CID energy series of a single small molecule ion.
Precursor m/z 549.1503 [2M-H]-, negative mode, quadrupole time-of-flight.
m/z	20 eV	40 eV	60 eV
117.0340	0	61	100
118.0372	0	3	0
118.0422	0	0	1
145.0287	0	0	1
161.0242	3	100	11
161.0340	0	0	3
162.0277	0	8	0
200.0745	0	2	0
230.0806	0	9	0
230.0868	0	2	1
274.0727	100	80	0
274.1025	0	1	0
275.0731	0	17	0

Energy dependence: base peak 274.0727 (C14H12NO5-) at low CE -> 117.0340 (C8H5O-) at high CE.
fragments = 274.0727 C14H12NO5-, 117.0340 C8H5O-
formula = C14H13NO5
smiles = O=C(O)C1COCCN1C(=O)c1cc2ccccc2o1
